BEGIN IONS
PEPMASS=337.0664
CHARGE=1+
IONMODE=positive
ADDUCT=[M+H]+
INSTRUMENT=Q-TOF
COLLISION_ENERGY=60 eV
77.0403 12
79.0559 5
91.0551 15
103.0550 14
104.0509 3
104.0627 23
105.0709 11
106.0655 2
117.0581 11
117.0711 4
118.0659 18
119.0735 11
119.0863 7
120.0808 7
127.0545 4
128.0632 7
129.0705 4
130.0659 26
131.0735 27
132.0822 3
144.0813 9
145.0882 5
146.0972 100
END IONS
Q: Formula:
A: C14H17BrN4O
Q: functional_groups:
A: amide; aniline nitrogen; benzene ring; pyrazole; aryl bromide
Q: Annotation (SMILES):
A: CC(Nc1ccc(CCn2cc(Br)cn2)cc1)C(N)=O
